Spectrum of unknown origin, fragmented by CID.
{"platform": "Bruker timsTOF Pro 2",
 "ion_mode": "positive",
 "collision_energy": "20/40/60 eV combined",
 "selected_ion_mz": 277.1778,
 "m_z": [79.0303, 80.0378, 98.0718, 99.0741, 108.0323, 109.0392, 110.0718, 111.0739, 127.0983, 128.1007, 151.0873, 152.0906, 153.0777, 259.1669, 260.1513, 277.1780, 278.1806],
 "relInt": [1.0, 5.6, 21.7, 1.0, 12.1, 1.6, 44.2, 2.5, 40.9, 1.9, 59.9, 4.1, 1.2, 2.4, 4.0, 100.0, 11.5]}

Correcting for [M+H]+, the parent compound comes out at 277.1778 - 1.0073 = 276.1705 Da.
For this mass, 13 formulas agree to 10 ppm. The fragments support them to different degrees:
C10H21FN6O2 -1.7 ppm, 62%
C13H20N6O +2.4 ppm, 90%
C11H25N4O2P -3.6 ppm, 61%
C13H20N6O explains the most fragment signal, so it is taken as the formula (+2.4 ppm, 7 rings plus double bonds).
Fragment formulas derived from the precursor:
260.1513 C13H18N5O+, loss of ammonia (H3N)
151.0873 C8H11N2O+, loss of C5H10N4
127.0983 C5H11N4+, loss of C8H10N2O
110.0718 C5H8N3+, loss of C8H13N3O
98.0718 C4H8N3+, loss of C9H13N3O
80.0378 C4H4N2+, loss of C9H17N4O
The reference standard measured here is N-[(4,5-dimethyl-4H-1,2,4-triazol-3-yl)methyl]-3-(2-methylpropyl)-1H-pyrazole-5-carboxamide, C13H20N6O, Cc1nnc(CNC(=O)c2cc(CC(C)C)n[nH]2)n1C.
